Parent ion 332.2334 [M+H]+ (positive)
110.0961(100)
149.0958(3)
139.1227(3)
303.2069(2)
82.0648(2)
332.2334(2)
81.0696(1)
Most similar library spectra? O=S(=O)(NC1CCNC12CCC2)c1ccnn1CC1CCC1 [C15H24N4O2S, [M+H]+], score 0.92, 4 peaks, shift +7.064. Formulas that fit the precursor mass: C19H29N3O2 (+0.4 ppm), C12H29N9S (-1.6 ppm), C14H30ClN7 (+3.0 ppm); 7 CHNOPSFCl formulas within 5 ppm. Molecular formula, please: C19H29N3O2. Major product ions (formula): 149.0958 C10H13O+, 110.0961 C7H12N+. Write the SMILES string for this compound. CC(C)Oc1cccc(CNC(=O)CNC2CCNC23CCC3)c1. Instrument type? Orbitrap ID-X. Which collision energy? 30% (normalized).
